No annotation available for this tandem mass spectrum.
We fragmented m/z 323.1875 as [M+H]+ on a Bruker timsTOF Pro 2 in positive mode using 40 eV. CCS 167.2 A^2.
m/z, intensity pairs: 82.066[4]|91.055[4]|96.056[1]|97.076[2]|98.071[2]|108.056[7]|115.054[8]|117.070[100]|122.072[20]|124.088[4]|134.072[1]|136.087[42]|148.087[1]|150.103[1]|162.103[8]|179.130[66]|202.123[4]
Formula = C19H22N4O
Name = 1-(2,3-dihydro-1H-indene-1-carbonyl)-4-(pyridazin-3-yl)-1,4-diazepane
Smiles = O=C(C1CCc2ccccc21)N1CCCN(c2cccnn2)CC1
